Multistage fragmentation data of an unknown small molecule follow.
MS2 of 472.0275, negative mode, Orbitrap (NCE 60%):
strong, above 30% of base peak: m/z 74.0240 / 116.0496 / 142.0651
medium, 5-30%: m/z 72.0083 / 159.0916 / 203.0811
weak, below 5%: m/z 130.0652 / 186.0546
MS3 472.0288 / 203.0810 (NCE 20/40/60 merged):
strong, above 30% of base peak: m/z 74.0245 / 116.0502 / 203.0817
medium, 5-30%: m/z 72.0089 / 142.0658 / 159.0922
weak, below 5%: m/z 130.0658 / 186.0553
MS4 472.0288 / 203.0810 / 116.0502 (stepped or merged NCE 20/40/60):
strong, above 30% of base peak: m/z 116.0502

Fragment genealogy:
C22H16Cl2N3O3S-, minus C11H5Cl2NOS gives C11H11N2O2-, minus C3H5NO2 gives C8H6N-
- The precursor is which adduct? [M-H]-
- Give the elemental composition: C22H17Cl2N3O3S
- Predicted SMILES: O=C(Cc1csc(-c2c(Cl)cccc2Cl)n1)NC(Cc1c[nH]c2ccccc12)C(=O)O
